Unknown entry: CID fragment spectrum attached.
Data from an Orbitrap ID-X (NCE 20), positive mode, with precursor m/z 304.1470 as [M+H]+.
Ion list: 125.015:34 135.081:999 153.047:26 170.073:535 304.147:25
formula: C18H22ClNO
name: Tecalcet
smiles: COc1cccc(C(C)NCCCc2ccccc2Cl)c1
